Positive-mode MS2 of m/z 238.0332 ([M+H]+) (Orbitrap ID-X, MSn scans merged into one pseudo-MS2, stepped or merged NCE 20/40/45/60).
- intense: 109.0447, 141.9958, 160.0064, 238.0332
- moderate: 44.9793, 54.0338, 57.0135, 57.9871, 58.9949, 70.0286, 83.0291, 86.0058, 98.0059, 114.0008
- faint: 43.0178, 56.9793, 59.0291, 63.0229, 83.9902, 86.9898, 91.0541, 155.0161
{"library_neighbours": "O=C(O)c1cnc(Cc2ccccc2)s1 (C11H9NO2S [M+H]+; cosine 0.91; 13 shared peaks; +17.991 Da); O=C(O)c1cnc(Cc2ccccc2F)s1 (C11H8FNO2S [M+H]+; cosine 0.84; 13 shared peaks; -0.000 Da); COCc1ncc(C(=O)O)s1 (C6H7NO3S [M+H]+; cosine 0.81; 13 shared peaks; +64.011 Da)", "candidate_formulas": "C11H8FNO2S (-0.2 ppm), C6H9ClFN5S (+3.4 ppm), C8H6F3NO4 (+4.4 ppm); 7 CHNOPSFCl formulas within 5 ppm", "formula": "C11H8FNO2S", "fragments": "141.9958 C5H4NO2S+; 114.0008 C4H4NOS+; 109.0447 C7H6F+; 98.0059 C4H4NS+; 91.0541 C7H7+; 86.0058 C3H4NS+; 83.9902 C3H2NS+", "smiles": "O=C(O)c1cnc(Cc2ccc(F)cc2)s1"}
